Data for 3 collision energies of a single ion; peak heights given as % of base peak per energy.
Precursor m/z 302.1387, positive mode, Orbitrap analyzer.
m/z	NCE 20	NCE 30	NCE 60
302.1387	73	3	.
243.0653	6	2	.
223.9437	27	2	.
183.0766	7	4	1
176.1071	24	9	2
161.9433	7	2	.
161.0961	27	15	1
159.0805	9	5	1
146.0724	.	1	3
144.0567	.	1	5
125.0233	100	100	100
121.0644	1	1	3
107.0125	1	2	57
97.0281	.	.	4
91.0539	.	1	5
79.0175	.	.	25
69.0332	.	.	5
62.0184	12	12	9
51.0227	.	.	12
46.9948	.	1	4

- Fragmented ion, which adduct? [M+H]+
- Major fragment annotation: 176.1071 C11H14NO+, 161.0961 C11H13O+, 125.0233 C6H5O3+, 107.0125 C6H3O2+, 79.0175 C5H3O+, 51.0227 C4H3+
- Based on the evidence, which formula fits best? C17H19NO4
- What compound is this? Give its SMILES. COc1cccc(C2CCCN2Cc2cc(C(=O)O)co2)c1
